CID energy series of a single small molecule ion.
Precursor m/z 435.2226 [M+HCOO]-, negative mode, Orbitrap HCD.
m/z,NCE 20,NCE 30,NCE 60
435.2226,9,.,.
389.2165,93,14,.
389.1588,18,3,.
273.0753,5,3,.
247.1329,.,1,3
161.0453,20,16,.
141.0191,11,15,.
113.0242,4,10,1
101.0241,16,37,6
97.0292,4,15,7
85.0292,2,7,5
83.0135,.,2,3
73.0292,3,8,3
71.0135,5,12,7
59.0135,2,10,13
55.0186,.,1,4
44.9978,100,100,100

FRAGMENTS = 389.2165 C19H33O8-; 161.0453 C6H9O5-; 141.0191 C6H5O4-; 113.0242 C5H5O3-; 101.0241 C4H5O3-; 97.0292 C5H5O2-; 71.0135 C3H3O2-; 59.0135 C2H3O2-
FORMULA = C19H34O8
CLASS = Terpene glycosides
SMILES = CC(O)C=CC1C(C)C(OC2OC(CO)C(O)C(O)C2O)C(O)CC1(C)C
